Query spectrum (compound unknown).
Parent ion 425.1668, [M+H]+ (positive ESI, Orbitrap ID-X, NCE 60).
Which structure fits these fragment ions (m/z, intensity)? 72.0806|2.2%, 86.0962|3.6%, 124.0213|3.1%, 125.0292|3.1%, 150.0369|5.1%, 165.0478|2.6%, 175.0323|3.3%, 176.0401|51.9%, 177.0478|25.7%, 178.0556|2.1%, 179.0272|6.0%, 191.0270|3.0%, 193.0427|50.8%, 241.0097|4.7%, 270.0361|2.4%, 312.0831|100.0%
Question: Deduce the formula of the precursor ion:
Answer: C19H29N4O3S2+
Question: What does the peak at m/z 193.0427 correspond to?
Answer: C9H9N2OS+
Question: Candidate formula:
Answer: C19H28N4O3S2
Question: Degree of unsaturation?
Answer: 8
Question: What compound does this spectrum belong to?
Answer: N-METHYL-5-(4-METHYL-1,3-THIAZOL-2-YL)-1-[2-OXO-2-(PIPERIDIN-1-YL)ETHYL]-N-PROPYL-1H-PYRROLE-3-SULFONAMIDE
Question: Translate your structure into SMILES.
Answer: CCCN(C)S(=O)(=O)c1cc(-c2nc(C)cs2)n(CC(=O)N2CCCCC2)c1
